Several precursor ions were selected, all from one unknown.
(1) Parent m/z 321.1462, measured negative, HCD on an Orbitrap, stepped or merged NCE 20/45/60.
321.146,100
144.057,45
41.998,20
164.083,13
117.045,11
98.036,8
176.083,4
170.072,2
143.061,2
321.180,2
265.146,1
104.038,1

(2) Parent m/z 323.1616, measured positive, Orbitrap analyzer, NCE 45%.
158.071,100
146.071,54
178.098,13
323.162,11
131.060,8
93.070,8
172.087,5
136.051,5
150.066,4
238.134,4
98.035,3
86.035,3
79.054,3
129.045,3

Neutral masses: 322.1535 from 321.1462 as [M-H]-, 322.1543 from 323.1616 as [M+H]+.
Question: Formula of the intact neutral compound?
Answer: C17H18N6O
Question: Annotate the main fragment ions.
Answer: from the [M+H]+ precursor, 178.098 C9H12N3O+, 158.071 C9H8N3+, 146.071 C8H8N3+, 131.060 C8H7N2+, 93.070 C7H9+
Question: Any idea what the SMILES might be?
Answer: O=c1[nH]nc(C2C(C3CC3)CCN2c2ncnc3ccccc23)[nH]1
